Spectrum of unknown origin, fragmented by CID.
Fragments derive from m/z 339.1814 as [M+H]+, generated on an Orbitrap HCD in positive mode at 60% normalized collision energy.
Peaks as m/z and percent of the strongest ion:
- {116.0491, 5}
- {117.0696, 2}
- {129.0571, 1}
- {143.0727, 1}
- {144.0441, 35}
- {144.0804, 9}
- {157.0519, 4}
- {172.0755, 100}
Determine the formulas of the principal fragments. 172.0755 C11H10NO+; 144.0804 C10H10N+; 144.0441 C9H6NO+; 116.0491 C8H6N+
Formula: C19H22N4O2
Which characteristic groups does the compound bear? amide, benzene ring, indole, piperidine
Suggested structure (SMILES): CCn1cc(C(=O)N2CCCC(c3nc(C)no3)C2)c2ccccc21
